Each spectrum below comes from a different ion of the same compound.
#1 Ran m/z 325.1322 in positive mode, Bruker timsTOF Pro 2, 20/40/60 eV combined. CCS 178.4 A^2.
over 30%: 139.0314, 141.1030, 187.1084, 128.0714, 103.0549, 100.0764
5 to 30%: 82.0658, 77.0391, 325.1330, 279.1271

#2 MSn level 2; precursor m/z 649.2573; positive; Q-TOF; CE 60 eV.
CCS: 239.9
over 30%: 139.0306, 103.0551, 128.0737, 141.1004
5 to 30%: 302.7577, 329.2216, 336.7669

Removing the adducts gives 324.1249 from 325.1322 as [M+H]+; 324.1250 from 649.2573 as [2M+H]+.
MolecularFormula: C16H21ClN2O3. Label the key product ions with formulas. from the [2M+H]+ precursor, 141.1004 C7H13N2O+; 139.0306 C8H8Cl+; 103.0551 C8H7+. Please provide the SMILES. c1cc(C(C)N(C)C(=O)CN2CCCC2C(=O)O)ccc1Cl.
